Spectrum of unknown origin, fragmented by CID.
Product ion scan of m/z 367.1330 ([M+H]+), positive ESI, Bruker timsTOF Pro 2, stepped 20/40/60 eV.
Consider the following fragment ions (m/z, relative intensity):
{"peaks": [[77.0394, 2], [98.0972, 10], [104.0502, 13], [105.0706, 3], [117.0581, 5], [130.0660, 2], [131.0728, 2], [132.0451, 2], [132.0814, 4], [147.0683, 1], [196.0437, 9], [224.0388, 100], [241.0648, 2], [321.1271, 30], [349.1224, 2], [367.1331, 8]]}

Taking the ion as [M+H]+, the neutral mass is 367.1330 - 1.0073 = 366.1257 Da.
Mass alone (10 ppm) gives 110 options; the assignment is C17H22N2O5S, error +2.1 ppm, RDBE 8.
Given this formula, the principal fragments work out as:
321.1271 C16H21N2O3S+, loss of formic acid (or H2O + CO) (CH2O2)
224.0388 C10H10NO3S+, loss of C7H13NO2
196.0437 C9H10NO2S+, loss of C8H13NO3
132.0814 C9H10N+, loss of C8H13NO5S
117.0581 C8H7N+, loss of C9H16NO5S
104.0502 C7H6N+, loss of C10H17NO5S
98.0972 C6H12N+, loss of C11H11NO5S
Conclusion: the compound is O=C(NC1(C(=O)O)CCCCC1)c1cccc(N2CCCS2(=O)=O)c1, formula C17H22N2O5S.
